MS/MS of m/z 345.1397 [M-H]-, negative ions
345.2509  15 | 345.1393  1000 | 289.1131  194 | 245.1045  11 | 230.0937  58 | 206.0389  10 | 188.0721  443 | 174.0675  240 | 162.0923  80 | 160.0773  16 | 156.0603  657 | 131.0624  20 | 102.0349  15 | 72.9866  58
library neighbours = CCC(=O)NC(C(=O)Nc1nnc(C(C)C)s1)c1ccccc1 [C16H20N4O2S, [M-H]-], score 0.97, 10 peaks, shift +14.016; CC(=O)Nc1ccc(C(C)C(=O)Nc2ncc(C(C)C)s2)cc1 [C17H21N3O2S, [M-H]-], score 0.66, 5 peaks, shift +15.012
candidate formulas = C17H22N4O2S (+1.8 ppm), C14H21ClF2N6 (-4.2 ppm), C10H23FN4O8 (-8.7 ppm); 69 CHNOPSFCl formulas within 10 ppm
formula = C17H22N4O2S
precursor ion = C17H21N4O2S-
fragments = 289.1131 C14H17N4OS-, 188.0721 C11H10NO2-, 156.0603 C6H10N3S-
smiles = CCC(=O)NC(C(=O)Nc1nnc(CC(C)C)s1)c1ccccc1
instrument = Bruker timsTOF Pro 2
collision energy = 20/40/60 eV combined
ccs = 193.7
